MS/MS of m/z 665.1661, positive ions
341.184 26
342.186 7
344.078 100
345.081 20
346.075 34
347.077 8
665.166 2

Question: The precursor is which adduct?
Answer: [2M+Na]+
Question: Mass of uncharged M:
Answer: 321.0880
Question: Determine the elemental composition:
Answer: C15H16ClN3O3
Question: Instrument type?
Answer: Bruker timsTOF Pro 2
Question: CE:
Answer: stepped 20/40/60 eV
Question: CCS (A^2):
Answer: 245.9
